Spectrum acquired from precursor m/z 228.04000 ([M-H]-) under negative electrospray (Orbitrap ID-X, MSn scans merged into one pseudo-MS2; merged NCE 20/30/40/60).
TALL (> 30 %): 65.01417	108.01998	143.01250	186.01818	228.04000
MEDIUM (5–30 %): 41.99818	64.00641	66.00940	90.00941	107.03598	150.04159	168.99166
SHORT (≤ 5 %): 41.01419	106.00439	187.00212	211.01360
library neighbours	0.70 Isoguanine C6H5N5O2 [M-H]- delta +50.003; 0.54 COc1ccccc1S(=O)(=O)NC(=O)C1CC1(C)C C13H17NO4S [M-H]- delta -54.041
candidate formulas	C6H16ClN3S2 (-0.6 ppm), C6H7F4N3O2 (-0.7 ppm), C11H10ClF2N (+1.3 ppm), C6H8ClN7O (-2.7 ppm), C7H11F3NO2P (-2.9 ppm); 8 CHNOPSFCl formulas within 5 ppm
formula	C6H8ClN7O
precursor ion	C6H7ClN7O-
class	Diazines / Pyrazines
smiles	NC(N)=NC(=O)c1nc(Cl)c(N)nc1N
name	Amiloride
